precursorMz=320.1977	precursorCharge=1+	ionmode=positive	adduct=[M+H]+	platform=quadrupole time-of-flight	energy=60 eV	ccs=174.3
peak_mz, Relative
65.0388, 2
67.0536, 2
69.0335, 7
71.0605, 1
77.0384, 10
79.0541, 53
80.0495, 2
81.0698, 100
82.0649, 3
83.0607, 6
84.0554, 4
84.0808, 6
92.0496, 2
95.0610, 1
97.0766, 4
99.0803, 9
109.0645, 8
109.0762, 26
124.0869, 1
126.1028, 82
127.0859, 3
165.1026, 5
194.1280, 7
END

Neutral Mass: 319.1896
Formula: C17H25N3O3
Rdbe: 7
Smiles: O=C(N1CCCC(c2noc(C3CC3)n2)C1)C1(O)CCCCC1
Name: 1-[3-(5-cyclopropyl-1,2,4-oxadiazol-3-yl)piperidine-1-carbonyl]cyclohexan-1-ol
